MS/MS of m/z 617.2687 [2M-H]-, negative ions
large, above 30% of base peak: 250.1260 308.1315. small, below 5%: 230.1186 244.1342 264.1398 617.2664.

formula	C16H20FNO4
smiles	O=C(O)COc1cccc(C(=O)NCC2CCCC(F)C2)c1
name	2-(3-{[(3-fluorocyclohexyl)methyl]carbamoyl}phenoxy)acetic acid
instrument	Bruker timsTOF Pro 2
collision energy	stepped 20/40/60 eV
ccs	236.9
